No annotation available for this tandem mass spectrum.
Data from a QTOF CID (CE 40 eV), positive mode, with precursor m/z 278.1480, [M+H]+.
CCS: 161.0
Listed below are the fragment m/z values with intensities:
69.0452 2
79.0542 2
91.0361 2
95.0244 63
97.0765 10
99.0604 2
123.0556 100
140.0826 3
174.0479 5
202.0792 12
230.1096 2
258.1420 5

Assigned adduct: [M+H]+. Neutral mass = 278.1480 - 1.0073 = 277.1407 Da.
Considering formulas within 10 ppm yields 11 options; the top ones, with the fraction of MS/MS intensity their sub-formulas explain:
C12H18F3N3O +1.9 ppm, 100%
C10H15N9O +2.8 ppm, 87%
C8H20N7O2P -3.2 ppm, 88%
C14H19N3O3 -6.9 ppm, 88%
C12H18F3N3O explains m/z 202.0792 as C8H10F2N3O+, a fragment for which C14H19N3O3 has no subformula.
Preferred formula C12H18F3N3O -- +1.9 ppm, RDBE 4, strongest fragment support.
Peak-by-peak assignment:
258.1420 C12H18F2N3O+, loss of hydrogen fluoride (FH)
202.0792 C8H10F2N3O+, loss of C4H9F
123.0556 C6H7N2O+, loss of C6H12F3N
97.0765 C5H9N2+, loss of C7H10F3NO
95.0244 C4H3N2O+, loss of C8H16F3N
Pretty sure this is CCn1cc(C(=O)NC(C(C)(C)C)C(F)(F)F)cn1 - formula checks out as C12H18F3N3O.
